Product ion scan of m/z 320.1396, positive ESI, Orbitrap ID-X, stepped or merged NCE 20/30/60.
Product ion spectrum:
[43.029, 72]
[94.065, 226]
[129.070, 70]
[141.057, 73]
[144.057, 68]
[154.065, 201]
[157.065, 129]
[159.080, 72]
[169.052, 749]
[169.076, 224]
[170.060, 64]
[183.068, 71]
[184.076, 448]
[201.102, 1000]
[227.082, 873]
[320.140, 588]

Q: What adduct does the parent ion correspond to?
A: [M+H]+
Q: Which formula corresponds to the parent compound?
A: C19H17N3O2
Q: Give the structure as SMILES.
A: COc1ccc2ccccc2c1C=NNC(=O)Nc1ccccc1
